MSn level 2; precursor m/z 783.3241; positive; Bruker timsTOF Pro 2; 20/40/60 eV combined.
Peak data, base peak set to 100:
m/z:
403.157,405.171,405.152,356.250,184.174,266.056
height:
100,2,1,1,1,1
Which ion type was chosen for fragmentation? [2M+Na]+
Monoisotopic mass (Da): 380.1671
State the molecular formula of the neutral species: C21H24N4OS
What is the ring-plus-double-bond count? 12
Substructures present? amide; benzene ring; piperidine; thiophene; pyrimidine
Structure, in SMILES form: Cc1sc2ncnc(N3CCC(C(=O)N(C)c4ccccc4)CC3)c2c1C
